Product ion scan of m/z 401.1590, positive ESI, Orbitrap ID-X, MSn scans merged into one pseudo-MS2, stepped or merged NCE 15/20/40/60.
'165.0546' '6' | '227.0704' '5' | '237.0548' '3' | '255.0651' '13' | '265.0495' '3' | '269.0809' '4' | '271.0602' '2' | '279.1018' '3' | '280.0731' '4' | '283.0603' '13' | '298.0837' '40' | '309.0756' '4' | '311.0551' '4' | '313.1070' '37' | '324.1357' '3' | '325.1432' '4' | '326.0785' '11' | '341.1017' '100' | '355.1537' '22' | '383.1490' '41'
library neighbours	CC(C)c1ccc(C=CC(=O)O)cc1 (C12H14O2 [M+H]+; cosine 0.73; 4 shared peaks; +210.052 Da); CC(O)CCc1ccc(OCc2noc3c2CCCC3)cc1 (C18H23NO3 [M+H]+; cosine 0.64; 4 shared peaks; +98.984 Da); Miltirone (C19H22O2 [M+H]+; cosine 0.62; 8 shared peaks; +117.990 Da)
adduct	[M+H]+
candidate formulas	C17H25ClN4O5 (+0.9 ppm), C22H24O7 (-1.2 ppm), C11H25F4N4O5P (+4.6 ppm), C22H28Cl2F2 (-4.7 ppm); 72 CHNOPSFCl formulas within 5 ppm
formula	C22H24O7
class	Tannins
np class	Shikimates and Phenylpropanoids > Lignans
name	Heteroclitin G
smiles	COC1=C(OC)C(=O)C23C(=C1)CC(C)C2(C)C(O)c1cc2c(c(OC)c13)OCO2
main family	Schisandraceae
